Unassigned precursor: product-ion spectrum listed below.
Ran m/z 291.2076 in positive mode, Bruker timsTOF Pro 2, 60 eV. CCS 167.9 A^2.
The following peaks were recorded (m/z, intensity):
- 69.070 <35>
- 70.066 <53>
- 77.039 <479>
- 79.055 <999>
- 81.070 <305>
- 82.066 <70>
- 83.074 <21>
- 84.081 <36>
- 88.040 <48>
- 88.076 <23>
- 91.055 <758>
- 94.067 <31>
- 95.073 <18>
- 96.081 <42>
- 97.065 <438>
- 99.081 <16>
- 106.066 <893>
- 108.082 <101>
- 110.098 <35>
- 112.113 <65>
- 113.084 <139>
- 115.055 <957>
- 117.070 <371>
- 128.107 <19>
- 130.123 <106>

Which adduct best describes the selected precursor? [M+H]+. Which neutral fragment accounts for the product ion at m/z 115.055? C8H20N2O2. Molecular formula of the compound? C17H26N2O2. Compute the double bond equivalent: 6. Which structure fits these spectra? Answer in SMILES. CC(C(=O)N(C)CC1CCCCO1)C(N)c1ccccc1. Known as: 3-amino-N,2-dimethyl-N-[(oxan-2-yl)methyl]-3-phenylpropanamide.
